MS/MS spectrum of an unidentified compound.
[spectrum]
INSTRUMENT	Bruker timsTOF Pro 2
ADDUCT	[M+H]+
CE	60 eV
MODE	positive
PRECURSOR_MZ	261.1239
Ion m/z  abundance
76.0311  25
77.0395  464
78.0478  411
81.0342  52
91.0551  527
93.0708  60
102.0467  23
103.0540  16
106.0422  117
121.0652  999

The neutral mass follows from [M+H]+ as 261.1239 - 1.0073 = 260.1166 Da.
18 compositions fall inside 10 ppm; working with C14H16N2O3 (+2.0 ppm; RDBE 8).
So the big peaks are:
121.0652 C8H9O+, loss of C6H8N2O2; methoxybenzyl
106.0422 C7H6O+, loss of C7H11N2O2
93.0708 C7H9+, loss of C7H8N2O3
91.0551 C7H7+, loss of C7H10N2O3; benzyl/tropylium
81.0342 C5H5O+, loss of C9H12N2O2
78.0478 C6H6+, loss of C8H11N2O3
77.0395 C6H5+, loss of C8H12N2O3; phenyl
The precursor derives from 3-[(furan-2-yl)methyl]-1-[(4-methoxyphenyl)methyl]urea (C14H16N2O3), SMILES COc1ccc(CNC(=O)NCc2ccco2)cc1.
